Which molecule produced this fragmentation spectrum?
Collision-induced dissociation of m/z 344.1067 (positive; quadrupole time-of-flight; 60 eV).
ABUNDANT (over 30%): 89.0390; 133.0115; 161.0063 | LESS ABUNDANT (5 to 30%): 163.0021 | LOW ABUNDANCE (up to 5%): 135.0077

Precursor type [M+H]+; M(neutral) = 344.1067 - 1.0073 = 343.0994 Da.
Accurate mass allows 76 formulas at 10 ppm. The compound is C17H17N3O3S (+1.1 ppm, 11 rings plus double bonds).
The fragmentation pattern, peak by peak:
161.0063 C9H5OS+, loss of C8H13N3O2
133.0115 C8H5S+, loss of C9H13N3O3
Structural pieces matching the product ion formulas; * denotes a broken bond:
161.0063 *C(=O)c1cc2ccccc2s1
133.0115 *c1cc2ccccc2s1
Best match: COC1CC(c2nc(C)no2)N(C(=O)c2cc3ccccc3s2)C1 [C17H17N3O3S]
